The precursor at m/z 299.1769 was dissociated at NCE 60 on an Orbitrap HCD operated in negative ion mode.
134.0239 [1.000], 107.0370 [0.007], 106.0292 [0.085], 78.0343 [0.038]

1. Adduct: [M-H]-
2. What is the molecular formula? C18H24N2O2
3. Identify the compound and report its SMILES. CC(C)Oc1ccc(NC(=O)C(C(C)C)n2cccc2)cc1
